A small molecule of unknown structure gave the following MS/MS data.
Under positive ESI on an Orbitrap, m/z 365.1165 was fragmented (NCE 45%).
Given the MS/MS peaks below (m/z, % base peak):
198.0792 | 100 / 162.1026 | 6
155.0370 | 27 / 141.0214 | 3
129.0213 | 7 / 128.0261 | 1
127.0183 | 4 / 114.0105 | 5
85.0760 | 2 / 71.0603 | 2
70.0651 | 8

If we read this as [M+H]+, the neutral should be 365.1165 - 1.0073 = 364.1092 Da.
65 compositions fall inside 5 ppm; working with C17H18ClFN4O2 (-2.8 ppm; RDBE 10).
Sub-formulas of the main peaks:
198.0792 C9H13ClN3+, loss of C8H6FNO2
162.1026 C9H12N3+, loss of C8H7ClFNO2
155.0370 C7H8ClN2+, loss of C10H11FN2O2
129.0213 C5H6ClN2+, loss of C12H13FN2O2
70.0651 C4H8N+, loss of C13H11ClFN3O2
Substructures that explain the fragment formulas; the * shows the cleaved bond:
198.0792 *N1CCN(c2ccncc2Cl)CC1
162.1026 *c1cnccc1N1CCN(*)CC1
129.0213 *N(*)c1ccncc1Cl
Formula C17H18ClFN4O2 - structure COc1ccc(NC(=O)N2CCN(c3ccncc3Cl)CC2)cc1F.
